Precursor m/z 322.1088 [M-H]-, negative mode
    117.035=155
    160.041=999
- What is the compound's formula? C19H17NO4
- Which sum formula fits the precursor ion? C19H16NO4-
- Interpret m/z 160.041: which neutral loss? C10H10O2
- Determine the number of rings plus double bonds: 12
- Which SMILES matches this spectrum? CC(CNC(=O)c1coc2ccccc12)(C(=O)O)c1ccccc1
- Instrument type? Bruker timsTOF Pro 2
- CE: 20/40/60 eV combined
- CCS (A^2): 177.0
